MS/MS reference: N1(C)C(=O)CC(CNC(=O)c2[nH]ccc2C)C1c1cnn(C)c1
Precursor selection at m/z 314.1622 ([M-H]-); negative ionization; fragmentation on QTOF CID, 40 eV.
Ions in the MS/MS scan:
BIG PEAKS (> 30 %)	80.0508 [C5H6N-]
MID-SIZE PEAKS (5–30 %)	90.0377, 123.0547 [C6H7N2O-], 176.0825 [C9H10N3O-], 178.1007
CCS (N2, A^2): 172.8
